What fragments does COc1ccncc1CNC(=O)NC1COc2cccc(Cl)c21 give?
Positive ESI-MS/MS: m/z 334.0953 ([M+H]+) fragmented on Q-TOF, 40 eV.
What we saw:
ProductMz	108.0449	110.0604	122.0605	123.0676	125.0159	139.0870	165.0661
I(rel)	0.04	0.04	0.05	0.08	0.02	0.05	1.00
Collision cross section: 175.8
